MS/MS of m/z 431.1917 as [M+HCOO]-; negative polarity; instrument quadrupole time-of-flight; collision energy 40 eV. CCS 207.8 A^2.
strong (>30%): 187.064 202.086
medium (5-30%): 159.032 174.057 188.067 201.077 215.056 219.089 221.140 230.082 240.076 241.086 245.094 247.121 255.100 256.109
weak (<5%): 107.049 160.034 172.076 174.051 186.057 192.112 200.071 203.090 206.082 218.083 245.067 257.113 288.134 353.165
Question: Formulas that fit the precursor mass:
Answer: C12H27FN6O7 (+2.5 ppm), C12H30N6O6S (-3.3 ppm), C20H26N4O4 (-4.9 ppm), C21H32F2S2 (+5.6 ppm), C16H27FN6O2S (+9.0 ppm); 76 CHNOPSFCl formulas within 10 ppm
Question: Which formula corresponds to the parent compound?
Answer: C20H26N4O4
Question: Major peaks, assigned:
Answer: 230.082 C13H12NO3-, 219.089 C10H11N4O2-, 202.086 C12H12NO2-, 187.064 C9H7N4O-, 174.057 C10H8NO2-
Question: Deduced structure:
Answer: c1c(C)nn(C)c1CNC(=O)C1CCCN1C(=O)c1ccc(OC)cc1OC
